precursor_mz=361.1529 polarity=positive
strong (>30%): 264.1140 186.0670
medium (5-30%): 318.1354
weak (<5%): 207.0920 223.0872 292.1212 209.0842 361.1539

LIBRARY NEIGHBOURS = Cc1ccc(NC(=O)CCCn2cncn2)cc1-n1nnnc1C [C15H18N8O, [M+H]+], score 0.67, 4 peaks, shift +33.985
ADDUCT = [M+H]+
NEUTRAL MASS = 360.1447
FORMULA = C18H16N8O
SMILES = c1cc(NC(=O)c2ccccc2Cn2cncn2)cc(-n2nnnc2C)c1
INSTRUMENT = Bruker timsTOF Pro 2
COLLISION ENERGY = 20 eV
CCS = 180.8
